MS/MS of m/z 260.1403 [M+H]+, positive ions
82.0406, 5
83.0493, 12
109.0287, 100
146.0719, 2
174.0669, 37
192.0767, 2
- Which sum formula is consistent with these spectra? C14H17N3O2
- Best-matching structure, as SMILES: Cc1occc1C(=O)Nc1ccnn1C1CCCC1
- Which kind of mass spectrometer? Bruker timsTOF Pro 2
- Which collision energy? 40 eV
- Collision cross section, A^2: 161.8
